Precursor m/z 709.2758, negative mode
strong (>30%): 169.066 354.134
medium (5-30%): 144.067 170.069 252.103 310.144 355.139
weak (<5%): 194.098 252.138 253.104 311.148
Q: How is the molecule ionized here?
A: [2M-H]-
Q: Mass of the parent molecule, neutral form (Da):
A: 355.1420
Q: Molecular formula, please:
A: C20H21NO5
Q: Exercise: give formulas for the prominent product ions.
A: 354.134 C20H20NO5-; 310.144 C19H20NO3-; 252.103 C16H14NO2-; 194.098 C14H12N-; 169.066 C12H9O-; 144.067 C6H10NO3-
Q: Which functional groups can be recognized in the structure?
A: carboxylic acid; amide; benzene ring; morpholine
Q: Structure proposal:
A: O=C(O)CC1COCCN1C(=O)COc1ccccc1-c1ccccc1
Q: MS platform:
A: Bruker timsTOF Pro 2
Q: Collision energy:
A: 40 eV
Q: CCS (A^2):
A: 257.6
